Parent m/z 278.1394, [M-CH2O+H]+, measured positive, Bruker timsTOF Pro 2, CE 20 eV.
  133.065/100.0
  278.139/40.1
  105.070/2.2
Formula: C17H17N5O
Groups: tertiary amine, benzene ring, pyrimidine
Smiles: Cc1ccc(-c2nnc(CN3CCc4cncnc4C3)o2)cc1
Name: 2-(4-methylphenyl)-5-({5H,6H,7H,8H-pyrido[3,4-d]pyrimidin-7-yl}methyl)-1,3,4-oxadiazole
